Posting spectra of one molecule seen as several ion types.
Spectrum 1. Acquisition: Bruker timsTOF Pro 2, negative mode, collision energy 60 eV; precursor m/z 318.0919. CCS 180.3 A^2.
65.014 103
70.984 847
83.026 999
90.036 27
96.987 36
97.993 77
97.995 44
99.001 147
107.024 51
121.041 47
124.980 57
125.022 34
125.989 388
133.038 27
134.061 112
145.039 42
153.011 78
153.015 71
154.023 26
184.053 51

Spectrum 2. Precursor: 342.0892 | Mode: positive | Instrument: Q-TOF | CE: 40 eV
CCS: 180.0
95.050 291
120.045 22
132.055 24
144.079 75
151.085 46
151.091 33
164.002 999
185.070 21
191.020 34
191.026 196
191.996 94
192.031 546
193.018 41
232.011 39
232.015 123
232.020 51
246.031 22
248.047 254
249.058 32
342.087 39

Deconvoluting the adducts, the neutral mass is 319.0992 from 318.0919 as [M-H]-; 319.1000 from 342.0892 as [M+Na]+.
Q: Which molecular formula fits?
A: C15H17N3O3S
Q: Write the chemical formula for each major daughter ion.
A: from the [M-H]- precursor, 134.061 C8H8NO-; 125.989 C4H2N2OS-; 124.980 C4HN2OS-; 99.001 C3H3N2S-; 97.995 C3H2N2S-
Q: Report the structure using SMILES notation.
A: CC(=O)Nc1nc(C(=O)N(Cc2ccc(C)o2)C2CC2)cs1
